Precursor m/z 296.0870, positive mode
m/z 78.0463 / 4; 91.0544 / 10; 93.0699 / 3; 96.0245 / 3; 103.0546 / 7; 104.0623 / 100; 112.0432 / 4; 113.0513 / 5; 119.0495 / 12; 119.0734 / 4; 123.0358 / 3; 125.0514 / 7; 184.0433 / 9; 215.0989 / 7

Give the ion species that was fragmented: [M+H]+. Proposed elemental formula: C13H14FN3O2S. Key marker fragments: 91.0544 = benzyl/tropylium. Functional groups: sulfonamide, benzene ring, pyridine, aryl fluoride. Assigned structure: Fc1cccnc1NCc1ccc(CS(N)(=O)=O)cc1. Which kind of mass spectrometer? Bruker timsTOF Pro 2. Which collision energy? 40 eV. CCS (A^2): 157.8.
